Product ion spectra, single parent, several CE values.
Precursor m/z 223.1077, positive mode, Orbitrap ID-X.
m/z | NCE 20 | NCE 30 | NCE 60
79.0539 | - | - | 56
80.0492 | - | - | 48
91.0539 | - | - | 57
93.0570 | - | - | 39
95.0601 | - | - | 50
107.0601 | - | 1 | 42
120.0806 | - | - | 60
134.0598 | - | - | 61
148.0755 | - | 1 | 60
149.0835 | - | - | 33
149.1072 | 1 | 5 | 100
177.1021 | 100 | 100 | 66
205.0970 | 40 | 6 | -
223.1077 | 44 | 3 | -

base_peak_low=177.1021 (C10H13N2O+); base_peak_high=149.1072 (C9H13N2+)
By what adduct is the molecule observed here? [M+H]+. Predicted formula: C11H14N2O3. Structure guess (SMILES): O=C(O)Cn1nc2c(cc1=O)CCCCC2.
